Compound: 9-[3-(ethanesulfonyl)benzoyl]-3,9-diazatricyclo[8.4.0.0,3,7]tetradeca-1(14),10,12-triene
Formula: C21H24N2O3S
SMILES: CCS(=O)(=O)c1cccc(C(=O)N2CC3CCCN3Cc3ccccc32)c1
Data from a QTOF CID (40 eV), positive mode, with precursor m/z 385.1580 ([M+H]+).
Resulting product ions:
- over 30%: 197.027
- 5 to 30%: 84.081 141.001 168.996 169.032 172.112 187.124 188.131 199.025
- up to 5%: 144.081 385.159
CCS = 190.7
